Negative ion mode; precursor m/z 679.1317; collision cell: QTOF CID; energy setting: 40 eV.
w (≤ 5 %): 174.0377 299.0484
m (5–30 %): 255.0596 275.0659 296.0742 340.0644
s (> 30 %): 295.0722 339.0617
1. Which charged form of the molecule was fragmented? [2M-H]-
2. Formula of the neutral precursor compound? C15H14F2N2O3S
3. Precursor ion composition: C30H27F4N4O6S2-
4. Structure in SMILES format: Cc1nc(-c2cccs2)ccc1C(=O)NC(CC(F)F)C(=O)O
5. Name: 4,4-difluoro-2-{[2-methyl-6-(thiophen-2-yl)pyridin-3-yl]formamido}butanoic acid
